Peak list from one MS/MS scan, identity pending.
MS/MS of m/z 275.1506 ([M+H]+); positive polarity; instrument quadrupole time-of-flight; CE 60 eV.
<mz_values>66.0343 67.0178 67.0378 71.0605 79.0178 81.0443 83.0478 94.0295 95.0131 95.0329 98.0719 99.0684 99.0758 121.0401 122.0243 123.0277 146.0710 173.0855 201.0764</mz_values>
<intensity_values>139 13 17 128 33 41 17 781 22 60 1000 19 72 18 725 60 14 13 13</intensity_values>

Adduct [M+H]+ -> M = 275.1506 - 1.0073 = 274.1433 Da
Accurate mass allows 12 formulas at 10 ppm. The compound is C14H18N4O2 (+1.3 ppm, 8 rings plus double bonds).
Here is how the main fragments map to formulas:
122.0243 C6H4NO2+, loss of C8H15N3
98.0719 C4H8N3+, loss of C10H11NO2
94.0295 C5H4NO+, loss of C9H15N3O
81.0443 C4H5N2+, loss of C10H14N2O2
79.0178 C5H3O+, loss of C9H16N4O
66.0343 C4H4N+, loss of C10H15N3O2
Fragment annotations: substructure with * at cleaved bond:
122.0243 *Oc1ccc(C(*)=O)cn1
98.0719 *Nc1ncc(C)[nH]1
94.0295 *Oc1ccc(*)cn1
81.0443 *c1ncc(C)[nH]1
What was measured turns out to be Cc1cnc(NC(=O)c2ccc(OC(C)(C)C)nc2)[nH]1, i.e. C14H18N4O2.
